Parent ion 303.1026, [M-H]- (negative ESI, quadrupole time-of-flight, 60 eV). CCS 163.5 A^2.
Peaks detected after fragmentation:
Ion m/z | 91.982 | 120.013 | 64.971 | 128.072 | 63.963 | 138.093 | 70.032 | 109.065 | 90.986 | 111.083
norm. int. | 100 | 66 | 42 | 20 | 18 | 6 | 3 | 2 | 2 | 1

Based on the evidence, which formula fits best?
C12H20N2O5S
Resolved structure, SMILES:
C1(C(=O)O)CCCN(C(=O)CCN2CCCS2(=O)=O)C1
